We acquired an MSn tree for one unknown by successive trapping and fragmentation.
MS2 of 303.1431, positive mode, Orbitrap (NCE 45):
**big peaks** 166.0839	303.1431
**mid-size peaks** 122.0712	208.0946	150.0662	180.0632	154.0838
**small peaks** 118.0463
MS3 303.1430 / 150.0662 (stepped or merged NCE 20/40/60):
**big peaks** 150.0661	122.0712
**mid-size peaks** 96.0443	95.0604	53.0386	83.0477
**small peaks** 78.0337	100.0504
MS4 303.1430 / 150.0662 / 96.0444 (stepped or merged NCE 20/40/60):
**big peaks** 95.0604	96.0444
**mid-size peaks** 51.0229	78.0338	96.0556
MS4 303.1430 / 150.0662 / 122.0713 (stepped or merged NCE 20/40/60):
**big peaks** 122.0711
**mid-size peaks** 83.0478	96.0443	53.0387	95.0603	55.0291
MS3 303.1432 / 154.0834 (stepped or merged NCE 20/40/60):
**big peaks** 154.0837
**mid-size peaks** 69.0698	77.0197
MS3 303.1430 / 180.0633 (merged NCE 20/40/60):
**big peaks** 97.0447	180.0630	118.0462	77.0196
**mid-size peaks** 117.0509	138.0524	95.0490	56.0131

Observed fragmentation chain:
C13H18F3N4O+, minus C6H10F3N gives C7H8N3O+, minus C2H2N2 gives C5H6NO+
C13H18F3N4O+, minus C6H10F3N gives C7H8N3O+, minus CO gives C6H8N3+
C13H18F3N4O+, minus C7H7N3O gives C6H11F3N+
C13H18F3N4O+, minus C6H9N3 gives C7H9F3NO+
Adduct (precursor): [M+H]+
Molecular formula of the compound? C13H17F3N4O
In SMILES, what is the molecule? n12cnnc1CCC(C(=O)N1CCC(C(F)(F)F)CC1)C2
